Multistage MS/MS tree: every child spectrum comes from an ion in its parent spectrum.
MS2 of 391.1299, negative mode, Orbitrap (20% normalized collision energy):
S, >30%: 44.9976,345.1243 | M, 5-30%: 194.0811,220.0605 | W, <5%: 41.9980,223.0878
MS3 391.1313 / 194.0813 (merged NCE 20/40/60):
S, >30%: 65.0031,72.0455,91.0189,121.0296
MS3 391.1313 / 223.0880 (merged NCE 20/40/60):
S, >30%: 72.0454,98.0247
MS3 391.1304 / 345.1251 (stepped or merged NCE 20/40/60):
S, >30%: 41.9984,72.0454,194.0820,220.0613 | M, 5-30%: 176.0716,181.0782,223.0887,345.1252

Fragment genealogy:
C19H20FN2O6-, minus C9H8FNO3 gives C10H12NO3-
C19H20FN2O6-, minus CH2O2 gives C18H18FN2O4-
{"adduct": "[M+HCOO]-", "formula": "C18H19FN2O4", "smiles": "N(CC(C)(O)c1ccc2c(c1)OCO2)C(=O)NCc1ccc(F)cc1"}
